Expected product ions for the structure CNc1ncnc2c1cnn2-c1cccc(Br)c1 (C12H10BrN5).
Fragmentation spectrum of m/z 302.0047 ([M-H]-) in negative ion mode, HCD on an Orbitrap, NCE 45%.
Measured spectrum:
{"mz": [64.0062, 65.0140, 78.9184, 79.0297, 92.0249, 180.0436, 194.9557, 218.9557, 222.0780, 285.9729, 302.0041],
 "intensity": [8, 12, 100, 12, 3, 10, 5, 20, 3, 7, 12],
 "ion": ["", "", "Br-", "", "", "", "", "", "C12H8N5-", "C11H5BrN5-", "C12H9BrN5-"]}
